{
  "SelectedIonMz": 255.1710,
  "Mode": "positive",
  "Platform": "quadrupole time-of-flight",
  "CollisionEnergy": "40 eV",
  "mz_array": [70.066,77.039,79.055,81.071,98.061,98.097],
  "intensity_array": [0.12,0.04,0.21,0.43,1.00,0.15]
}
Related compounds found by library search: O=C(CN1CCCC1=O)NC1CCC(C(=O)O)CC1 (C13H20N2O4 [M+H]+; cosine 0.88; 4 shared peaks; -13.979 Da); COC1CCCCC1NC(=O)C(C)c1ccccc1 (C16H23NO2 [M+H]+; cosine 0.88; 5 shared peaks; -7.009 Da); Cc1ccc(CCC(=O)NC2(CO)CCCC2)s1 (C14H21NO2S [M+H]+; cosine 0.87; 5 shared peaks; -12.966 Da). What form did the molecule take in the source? [M+H]+. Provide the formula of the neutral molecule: C13H22N2O3. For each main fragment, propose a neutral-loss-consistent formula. 98.097 C6H12N+, 98.061 C5H8NO+, 81.071 C6H9+, 79.055 C6H7+, 70.066 C4H8N+. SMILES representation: COCC1(CNC(=O)C2CCCC(=O)N2)CCC1.
